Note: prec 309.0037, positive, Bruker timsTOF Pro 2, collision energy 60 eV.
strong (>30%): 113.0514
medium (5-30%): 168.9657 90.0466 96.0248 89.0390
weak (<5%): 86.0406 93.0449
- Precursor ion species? [M+H]+
- Suggest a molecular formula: C13H10BrFN2O
- Compound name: 2-(2-bromophenyl)-N-(3-fluoropyridin-4-yl)acetamide
- Enter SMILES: O=C(Cc1ccccc1Br)Nc1ccncc1F
